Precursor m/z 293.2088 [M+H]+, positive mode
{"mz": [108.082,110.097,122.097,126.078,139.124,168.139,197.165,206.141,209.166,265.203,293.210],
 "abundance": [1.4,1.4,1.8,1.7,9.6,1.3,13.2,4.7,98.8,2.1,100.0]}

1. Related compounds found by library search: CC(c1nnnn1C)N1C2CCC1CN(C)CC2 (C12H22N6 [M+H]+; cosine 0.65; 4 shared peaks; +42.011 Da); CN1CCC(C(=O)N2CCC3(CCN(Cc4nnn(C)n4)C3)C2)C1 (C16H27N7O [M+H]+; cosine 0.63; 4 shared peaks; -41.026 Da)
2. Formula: C14H24N6O
3. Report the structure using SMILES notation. C1CN(Cc2nnn(C)n2)CCC12CC2NC(=O)C(C)C
4. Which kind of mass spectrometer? Bruker timsTOF Pro 2
5. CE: 20 eV
6. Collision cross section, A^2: 171.1
